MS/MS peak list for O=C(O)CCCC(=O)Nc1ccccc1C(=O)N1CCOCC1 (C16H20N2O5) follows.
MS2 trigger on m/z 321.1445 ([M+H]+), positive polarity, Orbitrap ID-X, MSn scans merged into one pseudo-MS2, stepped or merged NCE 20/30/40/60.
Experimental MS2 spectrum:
{234.0761, 100%} = C12H12NO4+|{216.0656, 97%} = C12H10NO3+|{188.0705, 35%} = C11H10NO2+|{174.0546, 5%} = C10H8NO2+|{163.0388, 16%}
{162.0548, 9%} = C9H8NO2+|{160.0755, 45%} = C10H10NO+|{146.0235, 6%} = C8H4NO2+|{132.0806, 30%} = C9H10N+|{120.0440, 13%} = C7H6NO+
{118.0648, 7%} = C8H8N+|{117.0571, 13%} = C8H7N+|{115.0541, 6%}|{107.0126, 8%}|{91.0541, 9%}
{88.0754, 70%} = C4H10NO+|{55.0178, 79%} = C3H3O+
